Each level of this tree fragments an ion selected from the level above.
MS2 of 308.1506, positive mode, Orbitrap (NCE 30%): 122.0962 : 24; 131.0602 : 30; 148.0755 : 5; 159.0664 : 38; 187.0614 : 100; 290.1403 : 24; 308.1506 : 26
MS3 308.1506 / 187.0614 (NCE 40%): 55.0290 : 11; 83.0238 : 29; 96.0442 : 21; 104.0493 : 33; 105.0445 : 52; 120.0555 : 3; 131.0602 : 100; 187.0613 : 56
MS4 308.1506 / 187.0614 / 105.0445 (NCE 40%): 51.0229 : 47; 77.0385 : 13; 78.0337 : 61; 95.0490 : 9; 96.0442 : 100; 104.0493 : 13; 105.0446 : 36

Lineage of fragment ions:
C17H18N5O+, minus C8H11N gives C9H7N4O+
adduct	[M+H]+
formula	C17H17N5O
smiles	n1ccccc1-c1n[nH]c(CC(=O)Nc2cc(C)cc(C)c2)n1
name	N~1~-(3,5-DIMETHYLPHENYL)-2-[3-(2-PYRIDYL)-1H-1,2,4-TRIAZOL-5-YL]ACETAMIDE
